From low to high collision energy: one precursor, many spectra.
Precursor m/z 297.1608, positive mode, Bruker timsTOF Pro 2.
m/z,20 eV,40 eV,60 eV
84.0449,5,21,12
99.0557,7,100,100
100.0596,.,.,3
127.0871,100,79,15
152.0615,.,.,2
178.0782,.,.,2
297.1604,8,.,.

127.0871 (C6H11N2O+) is most intense at low collision energy but is overtaken by 99.0557 (C4H7N2O+) at high collision energy.
1. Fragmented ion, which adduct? [M+H]+
2. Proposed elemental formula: C18H20N2O2
3. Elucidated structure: C(CNC(=O)N1CCC1)Oc1ccccc1-c1ccccc1
